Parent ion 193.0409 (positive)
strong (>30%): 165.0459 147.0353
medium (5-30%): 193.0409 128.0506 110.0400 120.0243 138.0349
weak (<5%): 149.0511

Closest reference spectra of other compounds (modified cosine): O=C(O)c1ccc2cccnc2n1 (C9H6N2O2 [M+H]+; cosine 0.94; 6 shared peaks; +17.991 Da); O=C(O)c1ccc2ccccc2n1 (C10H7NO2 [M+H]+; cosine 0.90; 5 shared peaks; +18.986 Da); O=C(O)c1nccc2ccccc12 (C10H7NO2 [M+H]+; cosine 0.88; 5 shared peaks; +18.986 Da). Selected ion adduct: [M+H]+. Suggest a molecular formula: C9H5FN2O2. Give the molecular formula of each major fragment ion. 165.0459 C8H6FN2O+; 147.0353 C8H4FN2+. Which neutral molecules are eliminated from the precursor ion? CO (carbon monoxide) to 165.0459; CH2O2 (formic acid (or H2O + CO)) to 147.0353. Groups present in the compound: carboxylic acid; pyridine; aryl fluoride. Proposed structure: c1cc(C(=O)O)c2ncc(F)cc2n1. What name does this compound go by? 7-fluoro-1,5-naphthyridine-4-carboxylic acid. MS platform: Orbitrap ID-X. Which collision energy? NCE 45.
